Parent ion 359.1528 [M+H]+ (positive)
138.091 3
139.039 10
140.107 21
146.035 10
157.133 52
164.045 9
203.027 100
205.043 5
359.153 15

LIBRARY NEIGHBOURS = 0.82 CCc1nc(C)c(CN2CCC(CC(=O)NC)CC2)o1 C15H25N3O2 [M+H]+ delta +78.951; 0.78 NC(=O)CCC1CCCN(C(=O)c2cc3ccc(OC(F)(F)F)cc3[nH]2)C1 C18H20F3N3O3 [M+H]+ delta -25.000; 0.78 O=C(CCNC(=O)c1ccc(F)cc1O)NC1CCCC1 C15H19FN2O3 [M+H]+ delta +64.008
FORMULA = C18H22N4O2S
PRECURSOR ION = C18H23N4O2S+
FRAGMENTS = 205.043 C10H9N2OS+, 203.027 C10H7N2OS+, 157.133 C8H17N2O+, 140.107 C8H14NO+
SMILES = O=C(Cc1csc(-c2ccccn2)n1)NCC1CN2CCCC2CO1
INSTRUMENT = Orbitrap ID-X
COLLISION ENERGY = 30% (normalized)
